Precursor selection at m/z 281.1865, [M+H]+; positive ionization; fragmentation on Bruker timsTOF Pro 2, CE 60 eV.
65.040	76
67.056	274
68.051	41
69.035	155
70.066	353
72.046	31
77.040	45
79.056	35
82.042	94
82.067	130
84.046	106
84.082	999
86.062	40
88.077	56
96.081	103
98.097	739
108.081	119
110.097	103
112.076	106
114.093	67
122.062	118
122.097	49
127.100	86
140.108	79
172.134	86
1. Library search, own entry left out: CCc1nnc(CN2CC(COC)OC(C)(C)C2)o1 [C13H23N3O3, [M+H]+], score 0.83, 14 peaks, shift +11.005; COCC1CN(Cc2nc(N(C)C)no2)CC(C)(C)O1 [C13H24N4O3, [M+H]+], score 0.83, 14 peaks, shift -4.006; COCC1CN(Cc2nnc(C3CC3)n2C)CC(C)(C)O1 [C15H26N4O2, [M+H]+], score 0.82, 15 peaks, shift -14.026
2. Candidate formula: C15H24N2O3
3. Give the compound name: 4-[(5-cyclopropyl-1,3-oxazol-2-yl)methyl]-6-(methoxymethyl)-2,2-dimethylmorpholine
4. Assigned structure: COCC1CN(Cc2ncc(C3CC3)o2)CC(C)(C)O1
